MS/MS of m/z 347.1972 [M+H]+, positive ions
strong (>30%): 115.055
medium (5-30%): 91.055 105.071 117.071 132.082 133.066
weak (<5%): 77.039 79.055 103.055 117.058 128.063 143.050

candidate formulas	C12H23F5N6 (-1.5 ppm), C19H26N2O4 (+1.9 ppm), C17H31FN2S2 (-3.9 ppm), C15H30F3O3P (+4.2 ppm), C14H26F4N2O3 (+5.7 ppm); 38 CHNOPSFCl formulas within 10 ppm
formula	C19H26N2O4
fragments	133.066 C9H9O+; 132.082 C9H10N+; 117.071 C9H9+; 115.055 C9H7+; 105.071 C8H9+
smiles	CCOC(=O)C1(NC(=O)CNC(=O)C(C)CC)CCc2ccccc21
instrument	Bruker timsTOF Pro 2
collision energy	60 eV
ccs	263.9
